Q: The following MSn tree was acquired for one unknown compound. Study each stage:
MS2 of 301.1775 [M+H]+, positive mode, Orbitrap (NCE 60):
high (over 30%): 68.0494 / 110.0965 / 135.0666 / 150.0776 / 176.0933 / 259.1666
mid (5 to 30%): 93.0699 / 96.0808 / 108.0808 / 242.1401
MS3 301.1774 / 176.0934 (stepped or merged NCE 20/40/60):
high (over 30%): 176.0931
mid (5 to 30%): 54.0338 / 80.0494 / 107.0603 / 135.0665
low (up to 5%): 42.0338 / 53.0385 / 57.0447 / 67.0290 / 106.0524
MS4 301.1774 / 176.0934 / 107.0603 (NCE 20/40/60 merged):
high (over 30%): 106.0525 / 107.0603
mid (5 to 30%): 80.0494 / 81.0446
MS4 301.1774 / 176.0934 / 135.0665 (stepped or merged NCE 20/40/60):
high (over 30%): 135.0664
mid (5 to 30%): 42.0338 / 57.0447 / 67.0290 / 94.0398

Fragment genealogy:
C15H21N6O+, minus C7H11NO gives C8H10N5+, minus C2H3N3 gives C6H7N2+
C15H21N6O+, minus C7H11NO gives C8H10N5+, minus C2H3N gives C6H7N4+
FORMULA	C15H20N6O
SMILES	CC(=O)N1CC2CC(C)N(c3ccc4nnc(C)n4n3)C2C1
